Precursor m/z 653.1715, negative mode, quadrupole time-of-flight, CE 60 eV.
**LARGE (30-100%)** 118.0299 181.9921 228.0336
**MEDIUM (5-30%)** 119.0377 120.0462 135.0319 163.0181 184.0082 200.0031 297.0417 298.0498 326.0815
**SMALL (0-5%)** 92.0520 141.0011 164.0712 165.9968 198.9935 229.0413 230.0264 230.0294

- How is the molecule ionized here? [2M-H]-
- Calc. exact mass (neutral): 327.0889
- Formula: C13H17N3O5S
- Major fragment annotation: 326.0815 C13H16N3O5S-, 228.0336 C9H10NO4S-, 184.0082 C7H6NO3S-, 181.9921 C7H4NO3S-, 164.0712 C9H10NO2-, 163.0181 C4H7N2O3S-, 120.0462 C7H6NO-, 118.0299 C7H4NO-
- What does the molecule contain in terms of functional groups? amide; lactam; sulfonamide; benzene ring; piperazine
- SMILES: CCONC(=O)c1cccc(S(=O)(=O)N2CCNC(=O)C2)c1
